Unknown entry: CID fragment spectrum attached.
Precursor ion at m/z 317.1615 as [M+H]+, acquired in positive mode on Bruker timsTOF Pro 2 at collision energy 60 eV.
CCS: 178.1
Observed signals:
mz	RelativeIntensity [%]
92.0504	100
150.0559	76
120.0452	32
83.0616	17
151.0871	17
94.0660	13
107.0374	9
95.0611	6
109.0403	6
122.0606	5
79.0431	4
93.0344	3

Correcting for [M+H]+, the parent compound comes out at 317.1615 - 1.0073 = 316.1542 Da.
36 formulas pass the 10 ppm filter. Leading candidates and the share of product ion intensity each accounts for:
C9H20N10OS 0.0 ppm, 100%
C13H21FN4O4 -1.5 ppm, 100%
C16H20N4O3 +2.2 ppm, 100%
C14H25N2O4P -3.1 ppm, 100%
C11H21ClN8O +4.9 ppm, 100%
Equal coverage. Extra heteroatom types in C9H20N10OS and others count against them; C16H20N4O3 stands (+2.2 ppm, RDBE 9).
Given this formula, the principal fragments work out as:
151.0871 C8H11N2O+, loss of C8H10N2O2
150.0559 C8H8NO2+, loss of C8H13N3O
122.0606 C7H8NO+, loss of C9H13N3O2
120.0452 C7H6NO+, loss of C9H15N3O2
109.0403 C5H5N2O+, loss of C11H16N2O2
95.0611 C5H7N2+, loss of C11H14N2O3
94.0660 C6H8N+, loss of C10H13N3O3
92.0504 C6H6N+, loss of C10H15N3O3
83.0616 C4H7N2+, loss of C12H14N2O3
It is 2-methoxy-6-methyl-N-[(2S,3S)-2-(1-methyl-1H-pyrazol-5-yl)oxolan-3-yl]pyridine-3-carboxamide, C16H20N4O3; SMILES string COc1nc(C)ccc1C(=O)NC1CCOC1c1ccnn1C.
Some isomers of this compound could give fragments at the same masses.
